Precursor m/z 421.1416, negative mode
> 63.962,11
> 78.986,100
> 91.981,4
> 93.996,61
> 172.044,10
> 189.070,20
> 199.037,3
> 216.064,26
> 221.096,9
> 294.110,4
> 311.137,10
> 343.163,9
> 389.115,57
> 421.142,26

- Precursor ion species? [M-H]-
- Molecular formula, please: C18H25F3N2O4S
- Key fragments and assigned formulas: 389.115 C17H20F3N2O3S-; 93.996 CH4NO2S-; 78.986 CH3O2S-
- Structure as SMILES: COC1(CNC(=O)CCc2ccc(C(F)(F)F)cc2)CCN(S(C)(=O)=O)CC1
- Which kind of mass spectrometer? Orbitrap ID-X
- Energy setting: NCE 30%
